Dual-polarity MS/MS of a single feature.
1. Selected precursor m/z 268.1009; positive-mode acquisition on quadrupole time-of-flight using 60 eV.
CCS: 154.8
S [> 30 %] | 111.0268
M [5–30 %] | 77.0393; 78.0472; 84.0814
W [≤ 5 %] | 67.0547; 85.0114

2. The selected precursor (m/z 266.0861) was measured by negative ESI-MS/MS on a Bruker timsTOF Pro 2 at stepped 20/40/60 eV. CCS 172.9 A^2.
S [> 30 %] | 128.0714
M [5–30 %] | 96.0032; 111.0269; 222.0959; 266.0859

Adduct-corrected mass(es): 267.0936 from 268.1009 as [M+H]+; 267.0934 from 266.0861 as [M-H]-.
FORMULA	C13H17NO3S
FRAGMENTS	from the [M+H]+ precursor, 111.0268 C6H7S+, 85.0114 C4H5S+, 84.0814 C5H10N+, 78.0472 C6H6+, 77.0393 C6H5+
SMILES	CC(C(=O)N1CCCC(C(=O)O)C1)c1cccs1
